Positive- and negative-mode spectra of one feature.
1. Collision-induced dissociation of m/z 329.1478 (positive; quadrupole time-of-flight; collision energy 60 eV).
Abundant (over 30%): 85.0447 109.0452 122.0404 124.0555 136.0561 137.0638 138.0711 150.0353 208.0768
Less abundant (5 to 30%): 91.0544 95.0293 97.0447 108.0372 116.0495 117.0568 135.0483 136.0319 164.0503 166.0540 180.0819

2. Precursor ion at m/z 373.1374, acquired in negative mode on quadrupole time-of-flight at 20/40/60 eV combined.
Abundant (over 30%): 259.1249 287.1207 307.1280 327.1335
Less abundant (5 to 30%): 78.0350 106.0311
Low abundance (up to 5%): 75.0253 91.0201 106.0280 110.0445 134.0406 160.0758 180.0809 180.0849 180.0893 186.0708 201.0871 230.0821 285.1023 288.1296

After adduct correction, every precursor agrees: 328.1405 from 329.1478 as [M+H]+; 328.1392 from 373.1374 as [M+HCOO]-.
{"formula": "C16H19F3N2O2", "fragments": "from the [M+H]+ precursor, 208.0768 C11H11FNO2+, 150.0353 C8H5FNO+, 136.0561 C8H7FN+, 122.0404 C7H5FN+, 109.0452 C7H6F+", "smiles": "O=C(NCC1CC(F)(F)C1)c1ccc(N2CCOCC2)c(F)c1"}
